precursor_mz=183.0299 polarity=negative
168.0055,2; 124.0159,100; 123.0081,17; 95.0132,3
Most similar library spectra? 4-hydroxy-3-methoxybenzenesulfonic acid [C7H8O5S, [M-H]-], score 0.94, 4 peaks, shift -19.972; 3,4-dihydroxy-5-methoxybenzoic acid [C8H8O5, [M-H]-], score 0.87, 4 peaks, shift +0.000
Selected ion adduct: [M-H]-
Proposed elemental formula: C8H8O5
What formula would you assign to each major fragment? 123.0081 C6H3O3-, 95.0132 C5H3O2-
IHD? 5
What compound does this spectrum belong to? 2,3-Dihydroxy-4-methoxybenzoic acid
Top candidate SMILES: COc1ccc(C(=O)O)c(O)c1O
Which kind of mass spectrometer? Orbitrap ID-X
CE: NCE 60%
